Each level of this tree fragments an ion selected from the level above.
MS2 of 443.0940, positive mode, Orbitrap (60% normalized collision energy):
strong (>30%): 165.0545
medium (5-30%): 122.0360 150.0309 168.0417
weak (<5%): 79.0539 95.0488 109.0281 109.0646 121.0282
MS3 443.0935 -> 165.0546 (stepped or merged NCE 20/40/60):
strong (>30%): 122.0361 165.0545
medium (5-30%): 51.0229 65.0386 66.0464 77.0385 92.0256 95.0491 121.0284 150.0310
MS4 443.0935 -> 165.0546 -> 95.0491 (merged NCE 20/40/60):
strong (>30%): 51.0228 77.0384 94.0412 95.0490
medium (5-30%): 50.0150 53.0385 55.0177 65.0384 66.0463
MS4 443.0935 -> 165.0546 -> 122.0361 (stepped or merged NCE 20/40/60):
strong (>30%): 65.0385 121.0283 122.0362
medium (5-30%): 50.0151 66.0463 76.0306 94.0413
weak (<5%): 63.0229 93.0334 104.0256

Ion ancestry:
C21H20ClN4O3S+ -(C12H11ClN4S)-> C9H9O3+ -(C3H2O2)-> C6H7O+
C21H20ClN4O3S+ -(C12H11ClN4S)-> C9H9O3+ -(C2H3O)-> C7H6O2+
1. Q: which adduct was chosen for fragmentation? [M+H]+
2. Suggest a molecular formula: C21H19ClN4O3S
3. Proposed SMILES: COc1cccc(C(=O)N(CCn2cccn2)c2nc3c(Cl)cccc3s2)c1OC
